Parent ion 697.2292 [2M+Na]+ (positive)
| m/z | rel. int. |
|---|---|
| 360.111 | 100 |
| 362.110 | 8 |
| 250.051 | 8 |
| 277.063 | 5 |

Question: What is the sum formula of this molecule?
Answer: C14H19N5O3S
Question: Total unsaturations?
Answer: 8
Question: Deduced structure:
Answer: CCOc1ccc(S(=O)(=O)NC(C)c2nnnn2C2CC2)cc1
Question: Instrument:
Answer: Bruker timsTOF Pro 2
Question: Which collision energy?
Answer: 20/40/60 eV combined
Question: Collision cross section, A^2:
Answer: 270.9
